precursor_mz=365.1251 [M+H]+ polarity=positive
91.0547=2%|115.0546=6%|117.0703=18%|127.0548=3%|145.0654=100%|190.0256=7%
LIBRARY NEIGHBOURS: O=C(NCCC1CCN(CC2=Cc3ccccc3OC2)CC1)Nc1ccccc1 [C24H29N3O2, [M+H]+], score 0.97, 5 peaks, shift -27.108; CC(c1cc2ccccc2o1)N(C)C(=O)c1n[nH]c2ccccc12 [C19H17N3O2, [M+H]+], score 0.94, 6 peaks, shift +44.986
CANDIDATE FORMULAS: C9H20ClF3N8S (+1.6 ppm), C19H16N4O4 (+1.8 ppm), C17H21FN4S2 (-3.7 ppm), C22H18ClFN2 (+9.8 ppm); 112 CHNOPSFCl formulas within 10 ppm
FORMULA: C19H16N4O4
FRAGMENTS: 190.0256 C8H4N3O3+; 145.0654 C10H9O+; 117.0703 C9H9+
RDBE: 14
SMILES: CC(c1cc2ccccc2o1)N(C)C(=O)c1n[nH]c2ccc([N+](=O)[O-])cc12
INSTRUMENT: Bruker timsTOF Pro 2
COLLISION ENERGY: 40 eV
CCS: 183.1
